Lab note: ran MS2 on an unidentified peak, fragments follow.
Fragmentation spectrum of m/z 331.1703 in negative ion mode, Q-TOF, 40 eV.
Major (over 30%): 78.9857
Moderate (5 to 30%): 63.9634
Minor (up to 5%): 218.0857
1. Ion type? [M-H]-
2. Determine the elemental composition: C15H28N2O4S
3. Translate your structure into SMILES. CC(C)NC(=O)CCCC(=O)NC1CCCC(S(C)(=O)=O)C1
